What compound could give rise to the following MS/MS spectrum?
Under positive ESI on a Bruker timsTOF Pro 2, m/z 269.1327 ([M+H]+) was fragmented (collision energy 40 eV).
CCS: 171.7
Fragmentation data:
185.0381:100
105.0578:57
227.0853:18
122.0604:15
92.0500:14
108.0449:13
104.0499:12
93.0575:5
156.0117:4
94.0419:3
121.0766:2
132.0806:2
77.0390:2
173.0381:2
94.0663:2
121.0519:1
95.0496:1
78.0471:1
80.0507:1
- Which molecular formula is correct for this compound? C13H20N2O2S
- Predicted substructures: aniline nitrogen, sulfonamide, benzene ring
- Can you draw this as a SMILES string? O=S(=O)(NC(C)C)c1ccc(NCCC=C)cc1
